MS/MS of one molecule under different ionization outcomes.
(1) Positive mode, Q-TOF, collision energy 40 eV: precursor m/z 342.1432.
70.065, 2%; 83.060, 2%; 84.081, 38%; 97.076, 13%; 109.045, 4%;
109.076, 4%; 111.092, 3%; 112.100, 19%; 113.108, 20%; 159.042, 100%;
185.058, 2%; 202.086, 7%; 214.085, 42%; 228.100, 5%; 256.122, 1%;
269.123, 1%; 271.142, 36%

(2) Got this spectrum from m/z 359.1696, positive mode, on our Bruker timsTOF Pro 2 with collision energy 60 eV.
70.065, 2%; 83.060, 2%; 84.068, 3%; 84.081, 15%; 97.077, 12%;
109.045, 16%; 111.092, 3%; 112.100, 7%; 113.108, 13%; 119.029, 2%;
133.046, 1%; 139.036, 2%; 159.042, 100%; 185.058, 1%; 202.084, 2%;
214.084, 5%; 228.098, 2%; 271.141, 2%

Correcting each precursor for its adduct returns 358.1625 from 342.1432 as [M+H-NH3]+; 358.1623 from 359.1696 as [M+H]+.
1. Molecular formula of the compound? C16H21F3N4O2
2. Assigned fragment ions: from the [M+H]+ precursor, 159.042 C8H6F3+; 113.108 C6H13N2+; 109.045 C7H6F+; 97.077 C5H9N2+; 84.081 C5H10N+
3. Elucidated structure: CC(C(=O)NC(N)=O)N1CCN(Cc2ccc(C(F)(F)F)cc2)CC1
